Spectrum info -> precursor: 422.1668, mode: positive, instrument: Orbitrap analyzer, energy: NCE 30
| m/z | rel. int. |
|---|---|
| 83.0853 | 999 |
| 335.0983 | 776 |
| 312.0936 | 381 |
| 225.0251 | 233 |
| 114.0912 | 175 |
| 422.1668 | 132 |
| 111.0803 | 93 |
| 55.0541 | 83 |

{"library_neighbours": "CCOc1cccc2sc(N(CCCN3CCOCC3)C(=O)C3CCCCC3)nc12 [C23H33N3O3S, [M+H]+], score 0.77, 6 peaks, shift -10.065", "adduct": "[M+H]+", "formula": "C21H28ClN3O2S", "neutral_losses": "C4H9NO (morpholine) to 335.0983", "groups": "amide; tertiary amine; benzene ring; morpholine; thiazole; aryl chloride", "smiles": "Cc1c(Cl)ccc2sc(N(CCN3CCOCC3)C(=O)C3CCCCC3)nc12"}
